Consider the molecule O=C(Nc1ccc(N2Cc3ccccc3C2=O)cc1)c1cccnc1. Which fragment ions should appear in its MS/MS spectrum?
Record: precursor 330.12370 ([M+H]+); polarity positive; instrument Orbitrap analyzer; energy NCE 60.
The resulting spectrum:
{106.02849, 100} <C6H4NO+> | {78.03355, 60} <C5H4N+> | {197.07076, 22} <C12H9N2O+> | {80.04920, 22} <C5H6N+> | {96.04413, 14} | {208.07563, 13} <C14H10NO+> | {251.08152, 12} <C15H11N2O2+> | {180.08073, 7} <C13H10N+> | {330.12377, 5} <C20H16N3O2+> | {312.11316, 5} <C20H14N3O+> | {223.08652, 5} <C14H11N2O+> | {224.09456, 4} <C14H12N2O+>
